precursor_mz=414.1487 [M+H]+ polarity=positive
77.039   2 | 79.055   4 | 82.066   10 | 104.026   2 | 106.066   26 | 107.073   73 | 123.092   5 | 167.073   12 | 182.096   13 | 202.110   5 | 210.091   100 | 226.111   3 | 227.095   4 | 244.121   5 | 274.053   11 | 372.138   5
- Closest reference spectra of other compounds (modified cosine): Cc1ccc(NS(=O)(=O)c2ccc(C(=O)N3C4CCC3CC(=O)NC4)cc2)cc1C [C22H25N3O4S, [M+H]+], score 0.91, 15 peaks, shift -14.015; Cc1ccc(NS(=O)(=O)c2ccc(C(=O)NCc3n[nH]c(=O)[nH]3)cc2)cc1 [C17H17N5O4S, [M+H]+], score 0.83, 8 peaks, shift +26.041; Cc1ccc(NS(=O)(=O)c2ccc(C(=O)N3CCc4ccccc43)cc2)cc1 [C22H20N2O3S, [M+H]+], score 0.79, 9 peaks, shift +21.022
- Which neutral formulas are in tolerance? C21H23N3O4S (+1.2 ppm), C21H26ClF2NOS (+5.5 ppm), C12H26ClF2N3O8 (+9.1 ppm); 158 CHNOPSFCl formulas within 10 ppm
- So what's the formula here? C21H23N3O4S
- What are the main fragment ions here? 274.053 C14H12NO3S+, 210.091 C14H12NO+, 182.096 C13H12N+, 107.073 C7H9N+, 106.066 C7H8N+
- What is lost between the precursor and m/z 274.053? C7H12N2O
- Enter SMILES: Cc1ccc(NS(=O)(=O)c2ccc(C(=O)N3C4CCC3CC(=O)NC4)cc2)cc1
- Instrument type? Bruker timsTOF Pro 2
- Energy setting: 40 eV
- CCS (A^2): 204.6
